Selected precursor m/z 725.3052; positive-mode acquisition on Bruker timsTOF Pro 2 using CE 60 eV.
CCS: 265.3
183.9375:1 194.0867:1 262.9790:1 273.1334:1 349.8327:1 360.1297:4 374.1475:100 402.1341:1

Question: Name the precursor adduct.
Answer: [2M+Na]+
Question: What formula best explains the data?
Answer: C20H21N3O3
Question: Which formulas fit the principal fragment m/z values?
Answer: 374.1475 C20H21N3NaO3+
